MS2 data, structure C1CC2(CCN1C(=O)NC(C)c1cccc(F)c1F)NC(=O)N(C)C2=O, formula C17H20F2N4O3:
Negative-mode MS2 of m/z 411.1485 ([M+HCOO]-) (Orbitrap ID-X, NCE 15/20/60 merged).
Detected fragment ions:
182.093 <100> = C8H12N3O2-, 365.143 <34> = C17H19F2N4O3-, 41.998 <7> = CNO-, 138.043 <4> = C6H6N2O2-, 44.998 <3>, 139.088 <2> = C7H11N2O-
